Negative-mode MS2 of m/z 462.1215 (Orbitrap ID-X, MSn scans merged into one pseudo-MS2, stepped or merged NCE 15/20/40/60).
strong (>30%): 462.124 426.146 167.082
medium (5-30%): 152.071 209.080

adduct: [M+Cl]-
neutral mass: 427.1519
formula: C20H21F4N3O3
rdbe: 10
smiles: C1CC1(CNC(=O)Nc1cc(C2CCOCC2)on1)c1cc(F)cc(C(F)(F)F)c1
name: 3-({1-[3-fluoro-5-(trifluoromethyl)phenyl]cyclopropyl}methyl)-1-[5-(oxan-4-yl)-1,2-oxazol-3-yl]urea
